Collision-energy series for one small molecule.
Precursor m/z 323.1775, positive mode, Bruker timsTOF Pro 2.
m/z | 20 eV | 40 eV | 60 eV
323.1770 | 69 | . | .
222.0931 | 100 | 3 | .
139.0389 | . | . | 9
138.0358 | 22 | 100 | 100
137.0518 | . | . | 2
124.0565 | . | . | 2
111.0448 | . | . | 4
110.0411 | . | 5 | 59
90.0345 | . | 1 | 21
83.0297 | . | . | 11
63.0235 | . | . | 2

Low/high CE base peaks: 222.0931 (C12H13FNO2+) / 138.0358 (C7H5FNO+).
1. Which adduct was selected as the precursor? [M+H]+
2. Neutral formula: C17H23FN2O3
3. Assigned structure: CC(C)CC(=O)Nc1ccc(C(=O)NC2CCCOC2)cc1F
